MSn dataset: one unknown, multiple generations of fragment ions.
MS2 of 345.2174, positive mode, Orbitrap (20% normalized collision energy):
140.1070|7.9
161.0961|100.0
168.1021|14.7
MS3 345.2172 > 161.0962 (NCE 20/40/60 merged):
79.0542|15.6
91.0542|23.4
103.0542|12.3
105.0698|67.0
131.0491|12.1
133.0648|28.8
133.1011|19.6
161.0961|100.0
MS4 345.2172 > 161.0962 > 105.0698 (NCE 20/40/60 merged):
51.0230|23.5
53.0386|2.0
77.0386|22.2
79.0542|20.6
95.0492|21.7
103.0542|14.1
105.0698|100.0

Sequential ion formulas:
C20H29N2O3+ -(C9H16N2O2)-> C11H13O+ -(C3H4O)-> C8H9+
Name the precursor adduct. [M+H]+
Deduce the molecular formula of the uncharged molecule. C20H28N2O3
Annotation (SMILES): C(C)c1cccc2c1OCCC2NC(=O)C1(NC(C)=O)CCCCC1
State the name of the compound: 1-acetamido-N-(8-ethyl-3,4-dihydro-2H-1-benzopyran-4-yl)cyclohexane-1-carboxamide
